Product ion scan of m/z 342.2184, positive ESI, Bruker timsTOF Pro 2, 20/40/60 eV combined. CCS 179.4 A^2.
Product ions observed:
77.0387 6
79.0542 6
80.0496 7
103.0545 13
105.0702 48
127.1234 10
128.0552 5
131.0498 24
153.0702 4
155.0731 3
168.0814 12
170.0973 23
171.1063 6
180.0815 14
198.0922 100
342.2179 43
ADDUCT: [M+H]+
FORMULA: C20H27N3O2
FRAGMENTS: 198.0922 C13H12NO+; 180.0815 C13H10N+; 170.0973 C12H12N+; 105.0702 C8H9+; 103.0545 C8H7+
RDBE: 9
SMILES: CC(O)CN1CCN(C(=O)c2cccn2CCc2ccccc2)CC1
